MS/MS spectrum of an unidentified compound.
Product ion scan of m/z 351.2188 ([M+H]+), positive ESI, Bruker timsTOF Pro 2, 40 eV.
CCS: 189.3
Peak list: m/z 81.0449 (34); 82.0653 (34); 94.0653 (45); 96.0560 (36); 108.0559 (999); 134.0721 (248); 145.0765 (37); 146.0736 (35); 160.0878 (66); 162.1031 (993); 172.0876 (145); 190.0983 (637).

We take [M+H]+, so the intact neutral weighs 351.2188 - 1.0073 = 350.2115 Da.
Candidates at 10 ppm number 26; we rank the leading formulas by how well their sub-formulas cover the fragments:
C18H27FN4O2 -0.8 ppm, 100%
C21H26N4O +2.5 ppm, 100%
C18H30N4OS -7.2 ppm, 100%
C14H23FN10 +6.9 ppm, 80%
Tie-break: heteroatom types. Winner C21H26N4O (+2.5 ppm, RDBE 11); runner-up C18H27FN4O2 needs more element kinds.
So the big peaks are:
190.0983 C10H12N3O+, loss of C11H15N
172.0876 C10H10N3+, loss of C11H17NO
162.1031 C9H12N3+, loss of C12H15NO
134.0721 C7H8N3+, loss of C14H19NO
108.0559 C5H6N3+, loss of C16H21NO
The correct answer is N-(cyclobutylmethyl)-N-phenyl-1-(pyrazin-2-yl)piperidine-4-carboxamide, C21H26N4O, SMILES O=C(C1CCN(c2cnccn2)CC1)N(CC1CCC1)c1ccccc1.
